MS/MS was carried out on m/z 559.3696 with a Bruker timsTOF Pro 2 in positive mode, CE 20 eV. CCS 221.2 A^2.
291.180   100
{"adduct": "[2M+Na]+", "formula": "C13H24N4O2"}
